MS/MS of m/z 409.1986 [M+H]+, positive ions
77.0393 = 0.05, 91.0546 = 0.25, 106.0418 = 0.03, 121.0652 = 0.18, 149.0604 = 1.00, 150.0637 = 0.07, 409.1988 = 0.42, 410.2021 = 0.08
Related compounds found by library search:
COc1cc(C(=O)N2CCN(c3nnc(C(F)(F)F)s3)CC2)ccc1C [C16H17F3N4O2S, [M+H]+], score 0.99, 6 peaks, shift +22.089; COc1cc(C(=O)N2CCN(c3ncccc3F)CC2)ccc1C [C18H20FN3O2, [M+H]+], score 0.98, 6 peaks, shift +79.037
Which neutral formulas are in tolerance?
C21H24N6O3 (+0.8 ppm), C26H29FOS (-2.4 ppm), C15H25N10O2P (+3.3 ppm), C19H34Cl2N2O3 (-8.1 ppm), C17H33F4O2PS (+9.4 ppm); 114 CHNOPSFCl formulas within 10 ppm
Candidate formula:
C21H24N6O3
Assign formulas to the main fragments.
149.0604 C9H9O2+; 121.0652 C8H9O+; 91.0546 C7H7+
Structure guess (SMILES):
COc1cc(C(=O)N2CCN(C(=O)c3nc4nc(C)cc(C)n4n3)CC2)ccc1C
MS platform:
Bruker timsTOF Pro 2
Energy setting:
20/40/60 eV combined
Collision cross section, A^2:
201.8
